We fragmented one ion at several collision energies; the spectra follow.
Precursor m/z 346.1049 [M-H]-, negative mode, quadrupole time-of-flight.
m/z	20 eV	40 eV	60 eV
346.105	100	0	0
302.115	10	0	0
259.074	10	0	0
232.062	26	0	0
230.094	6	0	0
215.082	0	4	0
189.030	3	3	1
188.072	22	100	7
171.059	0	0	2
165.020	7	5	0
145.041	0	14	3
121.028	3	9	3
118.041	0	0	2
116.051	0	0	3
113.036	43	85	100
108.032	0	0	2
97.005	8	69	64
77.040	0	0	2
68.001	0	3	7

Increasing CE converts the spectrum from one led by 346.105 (C16H16N3O6-) to one led by 113.036 (C4H5N2O2-).
Q: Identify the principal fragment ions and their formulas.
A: 232.062 C12H10NO4-, 188.072 C11H10NO2-, 145.041 C8H5N2O-, 113.036 C4H5N2O2-, 97.005 C3HN2O2-
Q: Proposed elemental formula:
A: C16H17N3O6
Q: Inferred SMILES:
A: COCc1nc(C2COCCN2C(=O)c2cccc(C(=O)O)c2)no1
Q: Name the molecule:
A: 3-{3-[5-(methoxymethyl)-1,2,4-oxadiazol-3-yl]morpholine-4-carbonyl}benzoic acid
